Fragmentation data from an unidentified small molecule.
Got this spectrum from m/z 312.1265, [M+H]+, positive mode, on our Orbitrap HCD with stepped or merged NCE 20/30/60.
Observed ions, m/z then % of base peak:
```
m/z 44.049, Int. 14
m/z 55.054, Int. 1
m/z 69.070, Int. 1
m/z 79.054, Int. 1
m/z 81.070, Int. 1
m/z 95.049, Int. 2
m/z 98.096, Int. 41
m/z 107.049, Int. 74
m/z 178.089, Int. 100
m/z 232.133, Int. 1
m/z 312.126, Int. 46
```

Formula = C15H21NO4S
Groups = amide, phenol, benzene ring
Smiles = C1CN(C(=O)Cc2ccc(O)cc2)CCCC1S(C)(=O)=O
